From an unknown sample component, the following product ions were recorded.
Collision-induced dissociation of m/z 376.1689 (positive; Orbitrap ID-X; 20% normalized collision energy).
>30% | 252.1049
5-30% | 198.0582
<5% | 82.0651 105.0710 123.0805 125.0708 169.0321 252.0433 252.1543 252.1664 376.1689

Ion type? [M+H]+. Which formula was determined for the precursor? C19H26N3O3S+. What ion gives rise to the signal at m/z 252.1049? C13H18NO2S+. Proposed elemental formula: C19H25N3O3S. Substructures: sulfonamide; benzene ring; piperidine; pyrimidine. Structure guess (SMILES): Cc1ccc(C)c(S(=O)(=O)N2CCCC(Oc3cc(C)nc(C)n3)C2)c1.
